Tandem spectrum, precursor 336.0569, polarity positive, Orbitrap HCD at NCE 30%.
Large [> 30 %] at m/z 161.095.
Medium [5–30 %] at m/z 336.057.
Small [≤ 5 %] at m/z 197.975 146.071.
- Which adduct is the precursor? [M+H]+
- Determine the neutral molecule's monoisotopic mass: 335.0495
- Possible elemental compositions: C15H14ClN3O2S (+0.3 ppm), C10H17ClF3N3S2 (-2.5 ppm), C19H11FNO2P (-4.5 ppm), C8H11ClFN9OS (+4.9 ppm); 47 CHNOPSFCl formulas within 5 ppm
- Elemental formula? C15H14ClN3O2S
- Structure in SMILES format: Cc1cc2nc(NS(=O)(=O)c3ccc(Cl)cc3)[nH]c2cc1C
